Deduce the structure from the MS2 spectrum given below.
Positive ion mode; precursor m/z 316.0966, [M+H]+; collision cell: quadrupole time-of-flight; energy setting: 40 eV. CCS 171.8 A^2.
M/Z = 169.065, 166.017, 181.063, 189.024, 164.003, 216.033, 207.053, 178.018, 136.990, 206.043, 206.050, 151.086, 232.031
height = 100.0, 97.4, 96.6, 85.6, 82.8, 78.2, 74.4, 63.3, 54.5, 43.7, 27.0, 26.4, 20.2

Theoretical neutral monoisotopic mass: 315.0887
Write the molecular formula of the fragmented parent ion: C15H15ClN5O+
Can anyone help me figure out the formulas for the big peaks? 178.018 C8H5ClN3+; 166.017 C7H5ClN3+; 151.086 C8H11N2O+; 136.990 C6H2ClN2+
Which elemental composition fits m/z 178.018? C8H5ClN3+
Neutral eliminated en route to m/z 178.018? C7H10N2O
Best-fit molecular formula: C15H14ClN5O
Double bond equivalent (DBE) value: 11
Q: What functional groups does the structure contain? aniline nitrogen; nitrile; pyridine; pyrrolidine; aryl chloride
What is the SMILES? c1(Cl)cc(C#N)cnc1N1CCC(c2nc(C3CC3)no2)C1
